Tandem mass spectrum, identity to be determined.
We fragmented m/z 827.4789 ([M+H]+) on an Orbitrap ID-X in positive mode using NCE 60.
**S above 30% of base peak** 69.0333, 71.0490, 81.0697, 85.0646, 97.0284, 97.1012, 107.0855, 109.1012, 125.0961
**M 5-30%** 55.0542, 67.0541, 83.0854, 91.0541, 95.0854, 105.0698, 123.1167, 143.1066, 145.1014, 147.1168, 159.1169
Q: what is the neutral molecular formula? C43H70O15
Structural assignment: CC(=O)OC1C(O)COC(OC2CCC34CC35CCC3(C)C(C6(C)CCC(C(C)(C)O)O6)C(O)CC3(C)C5CC(OC3OC(CO)C(O)C(O)C3O)C4C2(C)C)C1O
Record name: Isoastragaloside II
Give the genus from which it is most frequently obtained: Astragalus
